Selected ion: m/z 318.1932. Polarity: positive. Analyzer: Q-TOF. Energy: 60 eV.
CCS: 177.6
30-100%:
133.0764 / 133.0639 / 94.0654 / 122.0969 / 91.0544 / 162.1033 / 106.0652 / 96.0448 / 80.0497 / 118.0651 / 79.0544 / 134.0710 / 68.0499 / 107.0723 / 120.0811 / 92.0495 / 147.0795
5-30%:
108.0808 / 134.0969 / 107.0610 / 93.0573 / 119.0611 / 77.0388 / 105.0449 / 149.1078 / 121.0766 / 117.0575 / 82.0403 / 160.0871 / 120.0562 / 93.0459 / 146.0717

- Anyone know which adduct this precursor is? [M+H]+
- What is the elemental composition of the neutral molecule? C16H23N5O2
- Tentative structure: n1[nH]c(C2CN(Cc3coc(C)n3)CC2C2CC2)nc1COC
